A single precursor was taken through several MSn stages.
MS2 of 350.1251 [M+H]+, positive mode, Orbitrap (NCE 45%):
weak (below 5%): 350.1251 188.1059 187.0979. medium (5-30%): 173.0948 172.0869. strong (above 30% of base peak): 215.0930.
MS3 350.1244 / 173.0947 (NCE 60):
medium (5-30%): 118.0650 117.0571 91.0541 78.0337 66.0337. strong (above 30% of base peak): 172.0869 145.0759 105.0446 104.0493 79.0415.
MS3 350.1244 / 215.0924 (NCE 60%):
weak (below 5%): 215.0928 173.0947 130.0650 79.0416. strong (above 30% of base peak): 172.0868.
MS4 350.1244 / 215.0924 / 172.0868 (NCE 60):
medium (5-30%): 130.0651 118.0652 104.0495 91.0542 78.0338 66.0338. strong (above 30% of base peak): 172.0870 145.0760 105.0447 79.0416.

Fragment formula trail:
C18H16N5O3+, minus C8H5N2O3 gives C10H11N3+
C18H16N5O3+, minus C7H5NO2 gives C11H11N4O+, minus CHNO gives C10H10N3+
1. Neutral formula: C18H15N5O3
2. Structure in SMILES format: Cn1nc(-c2ccncc2)cc1CNC(=O)c1cc(-c2ccco2)on1
